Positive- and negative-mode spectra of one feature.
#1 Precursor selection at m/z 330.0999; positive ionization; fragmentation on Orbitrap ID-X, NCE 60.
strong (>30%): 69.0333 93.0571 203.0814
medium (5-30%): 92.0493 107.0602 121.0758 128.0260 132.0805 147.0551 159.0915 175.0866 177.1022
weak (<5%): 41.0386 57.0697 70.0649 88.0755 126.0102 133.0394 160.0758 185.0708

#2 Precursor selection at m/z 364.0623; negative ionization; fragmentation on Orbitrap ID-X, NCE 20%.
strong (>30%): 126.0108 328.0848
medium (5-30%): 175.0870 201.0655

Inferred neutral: 329.0926 from 330.0999 as [M+H]+, 329.0929 from 364.0623 as [M+Cl]-
formula: C17H16ClN3O2
fragments: from the [M+Cl]- precursor, 328.0848 C17H15ClN3O2-; 175.0870 C10H11N2O-
smiles: O=C(Nc1ccc(Cl)cc1)Nc1ccc(N2CCCC2=O)cc1
